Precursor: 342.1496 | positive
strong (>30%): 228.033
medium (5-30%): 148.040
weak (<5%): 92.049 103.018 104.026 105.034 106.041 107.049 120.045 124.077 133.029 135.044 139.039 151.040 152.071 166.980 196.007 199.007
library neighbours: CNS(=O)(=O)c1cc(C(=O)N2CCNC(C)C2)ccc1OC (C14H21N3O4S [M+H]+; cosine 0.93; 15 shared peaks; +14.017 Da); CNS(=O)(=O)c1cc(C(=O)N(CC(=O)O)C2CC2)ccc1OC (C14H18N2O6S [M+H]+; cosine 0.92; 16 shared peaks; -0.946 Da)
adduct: [M+H]+
neutral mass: 341.1409
formula: C15H23N3O4S
precursor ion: C15H24N3O4S+
fragments: 228.033 C9H10NO4S+; 199.007 C8H7O4S+; 148.040 C8H6NO2+
diagnostic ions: 105.034 = benzoyl
groups: amide, methoxy, tertiary amine, sulfonamide, benzene ring, piperazine
smiles: CNS(=O)(=O)c1cc(C(=O)N2CCN(C)CC2C)ccc1OC
instrument: Bruker timsTOF Pro 2
collision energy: 40 eV
ccs: 206.8
